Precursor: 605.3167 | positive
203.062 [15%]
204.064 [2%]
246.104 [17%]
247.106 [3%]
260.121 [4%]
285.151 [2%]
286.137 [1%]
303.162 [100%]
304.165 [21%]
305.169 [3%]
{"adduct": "[2M+H]+", "formula": "C16H19FN4O", "fragments": "303.162 C16H20FN4O+; 246.104 C13H13FN3O+; 203.062 C11H8FN2O+", "groups": "amide; secondary amine; benzene ring; piperazine; pyrazole; aryl fluoride", "smiles": "Cc1cc(C(=O)N2CCNC(C)C2)nn1-c1ccc(F)cc1", "instrument": "Bruker timsTOF Pro 2", "collision_energy": "40 eV", "ccs": "250.2"}
